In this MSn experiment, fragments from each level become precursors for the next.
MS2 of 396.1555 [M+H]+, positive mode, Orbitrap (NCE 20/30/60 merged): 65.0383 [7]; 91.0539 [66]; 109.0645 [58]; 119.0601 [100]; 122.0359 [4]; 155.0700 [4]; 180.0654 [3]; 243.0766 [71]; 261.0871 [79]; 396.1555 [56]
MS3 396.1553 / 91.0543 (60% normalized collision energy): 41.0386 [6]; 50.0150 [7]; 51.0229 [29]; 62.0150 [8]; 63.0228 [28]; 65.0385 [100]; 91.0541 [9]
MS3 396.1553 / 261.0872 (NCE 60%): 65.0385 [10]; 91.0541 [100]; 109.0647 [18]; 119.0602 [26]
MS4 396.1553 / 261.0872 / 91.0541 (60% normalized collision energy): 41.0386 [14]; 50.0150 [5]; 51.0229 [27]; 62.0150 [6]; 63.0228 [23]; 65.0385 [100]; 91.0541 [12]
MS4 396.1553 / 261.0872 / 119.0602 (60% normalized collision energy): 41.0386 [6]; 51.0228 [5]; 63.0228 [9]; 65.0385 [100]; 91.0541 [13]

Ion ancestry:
C21H22N3O5+, minus C14H15N3O5 gives C7H7+
What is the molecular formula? C21H21N3O5. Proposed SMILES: COc1cc(NC(=O)c2nn(-c3ccc(C)cc3)c(=O)cc2OC)cc(OC)c1.
